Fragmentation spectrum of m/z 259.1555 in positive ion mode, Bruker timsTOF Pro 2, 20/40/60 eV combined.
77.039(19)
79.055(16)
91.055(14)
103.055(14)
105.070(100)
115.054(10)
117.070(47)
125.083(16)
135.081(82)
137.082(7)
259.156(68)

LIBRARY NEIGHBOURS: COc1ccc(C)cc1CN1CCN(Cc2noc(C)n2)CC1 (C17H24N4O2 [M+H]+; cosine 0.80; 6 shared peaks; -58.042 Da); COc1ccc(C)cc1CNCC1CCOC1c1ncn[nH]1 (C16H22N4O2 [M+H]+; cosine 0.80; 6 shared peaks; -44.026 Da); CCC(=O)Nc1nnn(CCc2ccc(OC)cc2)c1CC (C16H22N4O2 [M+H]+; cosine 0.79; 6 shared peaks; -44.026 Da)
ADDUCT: [M+H]+
NEUTRAL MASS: 258.1481
CANDIDATE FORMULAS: C6H20ClFN8 (-0.5 ppm), C14H18N4O (+0.6 ppm), C14H26S2 (+2.4 ppm), C9H18F4N4 (+5.7 ppm), C8H20F2N4O3 (-8.2 ppm); 10 CHNOPSFCl formulas within 10 ppm
FORMULA: C14H18N4O
FRAGMENTS: 135.081 C9H11O+; 125.083 C5H9N4+; 117.070 C9H9+; 105.070 C8H9+; 77.039 C6H5+
SMILES: c1(CNc2nnc(C)c(C)n2)ccc(CCO)cc1
